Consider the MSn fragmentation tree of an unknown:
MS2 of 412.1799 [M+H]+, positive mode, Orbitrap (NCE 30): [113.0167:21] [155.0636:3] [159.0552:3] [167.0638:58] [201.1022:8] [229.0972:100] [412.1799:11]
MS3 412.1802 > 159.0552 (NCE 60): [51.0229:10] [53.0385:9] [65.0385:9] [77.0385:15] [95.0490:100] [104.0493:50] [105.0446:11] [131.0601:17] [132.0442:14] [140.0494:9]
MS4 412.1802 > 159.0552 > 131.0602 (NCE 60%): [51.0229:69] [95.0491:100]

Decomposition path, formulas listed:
C21H26N5O2S+ -(C12H19N3OS)-> C9H7N2O+ -(CO)-> C8H7N2+
1. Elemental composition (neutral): C21H25N5O2S
2. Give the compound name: 1-phenyl-4-propoxy-N-[1-(1,3-thiazol-2-yl)piperidin-4-yl]-1H-pyrazole-3-carboxamide
3. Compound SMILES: CCCOc1cn(-c2ccccc2)nc1C(=O)NC1CCN(c2nccs2)CC1
